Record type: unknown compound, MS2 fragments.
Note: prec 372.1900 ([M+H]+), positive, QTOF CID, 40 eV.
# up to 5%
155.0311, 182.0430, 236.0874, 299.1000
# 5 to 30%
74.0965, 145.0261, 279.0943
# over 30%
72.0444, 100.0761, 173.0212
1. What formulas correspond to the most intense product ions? 279.0943 C14H13F2N2O2+; 173.0212 C8H4F3O+; 145.0261 C7H4F3+; 100.0761 C5H10NO+; 74.0965 C4H12N+; 72.0444 C3H6NO+
2. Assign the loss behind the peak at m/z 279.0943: C4H12FN
3. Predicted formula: C18H24F3N3O2
4. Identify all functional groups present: amide, urea, benzene ring, piperidine, trifluoromethyl
5. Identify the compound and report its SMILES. CCN(CC)C(=O)NC1CCN(C(=O)c2ccccc2C(F)(F)F)CC1
